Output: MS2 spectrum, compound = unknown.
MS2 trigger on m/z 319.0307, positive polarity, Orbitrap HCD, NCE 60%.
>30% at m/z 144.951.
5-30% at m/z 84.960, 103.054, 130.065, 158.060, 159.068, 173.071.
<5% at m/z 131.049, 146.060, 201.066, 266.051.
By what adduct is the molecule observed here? [M+H]+
Deduce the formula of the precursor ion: C15H12ClN2O2S+
Molecular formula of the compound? C15H11ClN2O2S
2D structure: O=C(NCc1cncc(-c2ccoc2)c1)c1ccc(Cl)s1
